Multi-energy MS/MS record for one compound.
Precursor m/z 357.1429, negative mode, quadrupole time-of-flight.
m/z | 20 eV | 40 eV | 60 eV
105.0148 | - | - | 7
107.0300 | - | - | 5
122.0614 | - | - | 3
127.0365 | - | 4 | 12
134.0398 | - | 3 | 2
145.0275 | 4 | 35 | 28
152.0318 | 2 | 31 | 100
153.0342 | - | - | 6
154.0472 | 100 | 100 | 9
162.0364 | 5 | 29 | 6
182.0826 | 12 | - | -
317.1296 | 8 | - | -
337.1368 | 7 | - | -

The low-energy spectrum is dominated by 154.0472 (C8H6F2N-), the high-energy spectrum by 152.0318 (C8H4F2N-).
Adduct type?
[M-H]-
What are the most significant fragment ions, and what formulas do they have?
182.0826 C9H12NO3-; 162.0364 C9H5FNO-; 154.0472 C8H6F2N-; 152.0318 C8H4F2N-; 145.0275 C7H4F3-; 127.0365 C7H5F2-
Top-ranked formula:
C17H21F3N2O3
What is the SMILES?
COC1CCCCN(CC(=O)NCCc2ccc(F)c(F)c2F)C1=O
